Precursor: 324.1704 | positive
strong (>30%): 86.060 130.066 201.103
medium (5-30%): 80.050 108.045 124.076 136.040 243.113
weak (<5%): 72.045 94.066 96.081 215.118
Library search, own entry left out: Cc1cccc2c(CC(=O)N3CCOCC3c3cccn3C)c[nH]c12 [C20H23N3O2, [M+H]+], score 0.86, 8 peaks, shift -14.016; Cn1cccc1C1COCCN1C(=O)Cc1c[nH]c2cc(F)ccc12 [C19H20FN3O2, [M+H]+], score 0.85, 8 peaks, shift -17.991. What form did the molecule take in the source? [M+H]+. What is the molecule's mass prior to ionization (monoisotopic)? 323.1634. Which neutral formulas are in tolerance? C19H21N3O2 (-0.8 ppm), C13H27Cl2N5 (-3.8 ppm), C13H26ClN3O4 (+6.0 ppm), C12H26N3O5P (+6.5 ppm), C13H23F2N3O4 (-7.9 ppm); 28 CHNOPSFCl formulas within 10 ppm. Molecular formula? C19H21N3O2. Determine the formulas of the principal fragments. 243.113 C14H15N2O2+, 201.103 C12H13N2O+, 130.066 C9H8N+, 124.076 C7H10NO+, 86.060 C4H8NO+. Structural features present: amide; benzene ring; indole; morpholine. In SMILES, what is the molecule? c1[nH]c2ccccc2c1CC(=O)N1CCOCC1c1cccn1C. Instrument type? Bruker timsTOF Pro 2. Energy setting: stepped 20/40/60 eV. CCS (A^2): 168.6.
